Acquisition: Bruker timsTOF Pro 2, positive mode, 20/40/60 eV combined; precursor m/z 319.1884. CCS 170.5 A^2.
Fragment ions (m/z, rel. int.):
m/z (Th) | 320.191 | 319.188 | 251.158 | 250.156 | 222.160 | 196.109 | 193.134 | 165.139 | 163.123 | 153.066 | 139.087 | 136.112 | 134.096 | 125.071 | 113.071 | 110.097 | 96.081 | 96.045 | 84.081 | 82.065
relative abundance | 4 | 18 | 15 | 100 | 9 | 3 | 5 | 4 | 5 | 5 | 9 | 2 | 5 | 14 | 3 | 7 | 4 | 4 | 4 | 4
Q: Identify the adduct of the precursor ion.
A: [M+H]+
Q: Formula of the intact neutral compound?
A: C15H22N6O2
Q: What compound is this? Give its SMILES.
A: Cn1c(CN2CCCCC2Cn2cncn2)cc(=O)n(C)c1=O
